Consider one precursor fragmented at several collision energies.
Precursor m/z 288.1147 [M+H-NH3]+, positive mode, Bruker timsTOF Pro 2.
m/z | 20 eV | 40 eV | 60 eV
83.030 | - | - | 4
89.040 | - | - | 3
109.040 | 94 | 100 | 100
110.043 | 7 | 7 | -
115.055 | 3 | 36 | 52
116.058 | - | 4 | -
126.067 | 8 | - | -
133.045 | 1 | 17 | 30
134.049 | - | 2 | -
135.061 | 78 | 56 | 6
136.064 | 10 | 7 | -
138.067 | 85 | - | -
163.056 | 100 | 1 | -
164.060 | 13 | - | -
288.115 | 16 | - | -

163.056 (C10H8FO+) rules the low-energy spectrum, and 109.040 (C5H5N2O+) rules the high-energy one.
Fragmentation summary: 163.056 C10H8FO+, 135.061 C9H8F+, 133.045 C9H6F+, 115.055 C9H7+, 109.040 C5H5N2O+. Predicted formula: C15H17FN4O2. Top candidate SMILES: C(N)(=O)C(CNC(=O)c1cc(C)n[nH]1)Cc1ccc(F)cc1.
